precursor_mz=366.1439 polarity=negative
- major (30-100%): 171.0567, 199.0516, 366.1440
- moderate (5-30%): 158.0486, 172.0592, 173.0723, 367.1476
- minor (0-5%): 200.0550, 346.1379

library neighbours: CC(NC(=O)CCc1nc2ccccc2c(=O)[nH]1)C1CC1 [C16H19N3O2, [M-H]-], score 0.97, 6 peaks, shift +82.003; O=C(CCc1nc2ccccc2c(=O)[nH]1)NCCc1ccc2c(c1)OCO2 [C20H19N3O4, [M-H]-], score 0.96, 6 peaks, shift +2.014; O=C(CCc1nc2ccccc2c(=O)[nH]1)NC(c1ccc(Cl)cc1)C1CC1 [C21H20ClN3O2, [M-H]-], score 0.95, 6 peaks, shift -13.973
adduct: [M-H]-
neutral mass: 367.1508
candidate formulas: C18H20F3N3O2 (+1.1 ppm), C13H18FN9O3 (-1.3 ppm), C16H31ClNO2PS (+2.8 ppm), C16H25F3NO3P (-3.4 ppm), C10H25ClF3N7S (-5.7 ppm); 76 CHNOPSFCl formulas within 10 ppm
formula: C18H20F3N3O2
precursor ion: C18H19F3N3O2-
rdbe: 9
groups: amide; benzene ring; pyrimidine; trifluoromethyl
smiles: O=C(CCc1nc2ccccc2c(=O)[nH]1)NC1CCCC(C(F)(F)F)C1
instrument: Bruker timsTOF Pro 2
collision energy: 20/40/60 eV combined
ccs: 185.1
